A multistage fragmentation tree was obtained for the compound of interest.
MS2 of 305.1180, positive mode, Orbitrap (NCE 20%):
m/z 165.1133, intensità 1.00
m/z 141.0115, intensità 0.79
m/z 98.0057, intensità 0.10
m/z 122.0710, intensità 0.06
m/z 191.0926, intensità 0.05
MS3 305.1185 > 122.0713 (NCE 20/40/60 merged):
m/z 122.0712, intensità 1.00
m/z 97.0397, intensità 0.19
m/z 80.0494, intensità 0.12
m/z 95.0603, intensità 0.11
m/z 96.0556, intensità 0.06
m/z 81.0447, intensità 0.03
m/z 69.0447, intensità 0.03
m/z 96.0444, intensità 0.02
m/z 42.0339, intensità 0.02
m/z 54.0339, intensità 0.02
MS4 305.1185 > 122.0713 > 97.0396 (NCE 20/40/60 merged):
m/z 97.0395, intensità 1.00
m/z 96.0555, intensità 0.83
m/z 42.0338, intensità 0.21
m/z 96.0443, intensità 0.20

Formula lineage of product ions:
C13H17N6OS+ -(C7H9N3OS)-> C6H8N3+
Selected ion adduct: [M+H]+
State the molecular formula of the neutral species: C13H16N6OS
Structural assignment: O=C(NCc1nccs1)N1CCN(c2ncccn2)CC1
